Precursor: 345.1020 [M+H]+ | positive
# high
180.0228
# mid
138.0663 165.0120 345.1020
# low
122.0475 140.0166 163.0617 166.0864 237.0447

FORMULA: C16H16N4O3S
FRAGMENTS: 180.0228 C7H6N3OS+; 165.0120 C7H5N2OS+; 138.0663 C6H8N3O+; 122.0475 C6H6N2O+
SMILES: Cc1cccc(OCC(=O)NC(=S)NNC(=O)c2ccncc2)c1
INSTRUMENT: Orbitrap ID-X
COLLISION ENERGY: NCE 20%
